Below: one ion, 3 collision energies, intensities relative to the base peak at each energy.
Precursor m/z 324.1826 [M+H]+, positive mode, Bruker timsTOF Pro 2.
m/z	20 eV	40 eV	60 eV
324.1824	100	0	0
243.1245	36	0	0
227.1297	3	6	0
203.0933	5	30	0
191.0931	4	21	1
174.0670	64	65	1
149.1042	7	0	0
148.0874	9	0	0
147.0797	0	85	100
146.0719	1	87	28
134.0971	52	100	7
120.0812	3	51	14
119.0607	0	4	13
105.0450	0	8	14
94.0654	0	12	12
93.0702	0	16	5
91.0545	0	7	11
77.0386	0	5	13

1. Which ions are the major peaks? 243.1245 C13H15N4O+, 203.0933 C10H11N4O+, 191.0931 C9H11N4O+, 174.0670 C9H8N3O+, 146.0719 C8H8N3+, 134.0971 C9H12N+, 120.0812 C8H10N+, 119.0607 C7H7N2+
2. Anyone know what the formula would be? C18H21N5O
3. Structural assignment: Cc1cc(C(=O)N2CCCC2c2cccn2C)c2cnn(C)c2n1
